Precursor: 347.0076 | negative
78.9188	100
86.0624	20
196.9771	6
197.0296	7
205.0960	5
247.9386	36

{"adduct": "[M-H]-", "formula": "C12H17BrN2O3S", "fragments": "247.9386 C7H7BrNO2S-; 86.0624 C4H8NO-; 78.9188 Br-", "diagnostic_ions": "78.9188 = bromide", "smiles": "CC(C)(CNc1c(Br)cccc1S(C)(=O)=O)C(N)=O", "instrument": "Bruker timsTOF Pro 2", "collision_energy": "40 eV", "ccs": "165.6"}
